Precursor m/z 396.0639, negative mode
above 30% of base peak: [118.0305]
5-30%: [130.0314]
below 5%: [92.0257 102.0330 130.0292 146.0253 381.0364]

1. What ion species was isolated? [M-H]-
2. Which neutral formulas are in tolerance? C17H14F3N3O3S (+1.0 ppm), C12H18ClFN5O5P (-1.6 ppm), C16H16ClF4NO4 (+2.0 ppm), C13H13F5N5O2P (-3.8 ppm), C26H11N3S (+9.6 ppm); 198 CHNOPSFCl formulas within 10 ppm
3. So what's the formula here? C17H14F3N3O3S
4. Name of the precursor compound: 5-(4-methoxyphenyl)-3-{[4-(trifluoromethyl)phenyl]methanesulfonyl}-1H-1,2,4-triazole
5. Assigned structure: COc1ccc(-c2nc(S(=O)(=O)Cc3ccc(C(F)(F)F)cc3)n[nH]2)cc1
6. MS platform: Bruker timsTOF Pro 2
7. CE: 60 eV
8. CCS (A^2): 189.4
